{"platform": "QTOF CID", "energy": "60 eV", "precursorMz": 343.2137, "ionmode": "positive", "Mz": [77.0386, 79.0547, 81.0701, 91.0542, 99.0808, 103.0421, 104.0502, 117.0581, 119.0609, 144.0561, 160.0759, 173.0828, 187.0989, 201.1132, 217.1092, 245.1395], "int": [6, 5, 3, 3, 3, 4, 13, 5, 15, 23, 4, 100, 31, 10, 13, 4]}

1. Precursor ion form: [M+H]+
2. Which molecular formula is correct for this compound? C19H26N4O2
3. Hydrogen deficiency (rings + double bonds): 9
4. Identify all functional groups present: benzene ring
5. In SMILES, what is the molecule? CC1(Cn2c(-c3ccccc3)nnc2N2CCCOCC2)CCCO1
